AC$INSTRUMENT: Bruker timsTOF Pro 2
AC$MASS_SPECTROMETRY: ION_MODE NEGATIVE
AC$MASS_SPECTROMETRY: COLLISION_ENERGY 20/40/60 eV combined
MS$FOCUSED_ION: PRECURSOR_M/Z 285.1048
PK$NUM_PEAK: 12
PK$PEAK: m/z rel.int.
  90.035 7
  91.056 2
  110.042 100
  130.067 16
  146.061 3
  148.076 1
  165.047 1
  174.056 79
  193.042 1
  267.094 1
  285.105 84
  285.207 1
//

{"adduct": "[M-H]-", "candidate_formulas": "C16H15FN2O2 (+1.1 ppm), C15H20ClFO2 (-5.3 ppm), C9H12F2N8O (+6.5 ppm), C16H18N2OS (-6.7 ppm); 32 CHNOPSFCl formulas within 10 ppm", "formula": "C16H15FN2O2", "smiles": "Cc1ccc(C(=O)NCC(=O)Nc2ccc(F)cc2)cc1"}
